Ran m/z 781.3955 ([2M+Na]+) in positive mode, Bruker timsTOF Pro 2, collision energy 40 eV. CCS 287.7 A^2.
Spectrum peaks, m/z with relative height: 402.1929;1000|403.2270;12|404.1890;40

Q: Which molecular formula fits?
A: C20H30ClN3O2
